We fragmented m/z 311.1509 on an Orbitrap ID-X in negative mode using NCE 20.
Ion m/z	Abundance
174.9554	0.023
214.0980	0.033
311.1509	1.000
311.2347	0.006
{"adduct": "[M-H]-", "formula": "C17H20N4O2", "smiles": "CCc1cc(=O)nc(-c2cccc(NC(=O)C3CCCN3)c2)[nH]1"}
